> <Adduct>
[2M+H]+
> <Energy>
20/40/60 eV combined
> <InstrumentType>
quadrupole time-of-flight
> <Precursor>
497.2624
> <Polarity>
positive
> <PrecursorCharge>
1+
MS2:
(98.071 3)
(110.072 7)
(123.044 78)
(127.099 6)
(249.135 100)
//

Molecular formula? C12H16N4O2
Which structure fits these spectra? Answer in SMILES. Cc1coc(C)c1C(=O)NCc1nnc(C)n1C
